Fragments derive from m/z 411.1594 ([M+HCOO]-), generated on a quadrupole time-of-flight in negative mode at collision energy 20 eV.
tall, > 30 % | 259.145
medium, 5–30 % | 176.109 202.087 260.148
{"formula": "C18H26N2O4S", "fragments": "259.145 C15H19N2O2-; 202.087 C12H12NO2-; 176.109 C11H14NO-", "groups": "sulfone, methoxy, urea, benzene ring", "name": "3-cyclopropyl-1-[cyclopropyl(4-methoxyphenyl)methyl]-3-(2-methanesulfonylethyl)urea", "smiles": "C1CC1N(CCS(C)(=O)=O)C(=O)NC(c1ccc(OC)cc1)C1CC1"}
